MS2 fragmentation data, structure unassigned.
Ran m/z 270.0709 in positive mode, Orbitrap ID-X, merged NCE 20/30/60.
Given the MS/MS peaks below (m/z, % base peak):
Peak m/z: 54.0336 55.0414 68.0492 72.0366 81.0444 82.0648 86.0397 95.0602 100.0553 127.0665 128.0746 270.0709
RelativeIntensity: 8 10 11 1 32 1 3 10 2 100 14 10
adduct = [M+H]+
formula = C11H12FN3O2S
smiles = c1cccnc1S(=O)(=O)Cc1cnn(CCF)c1
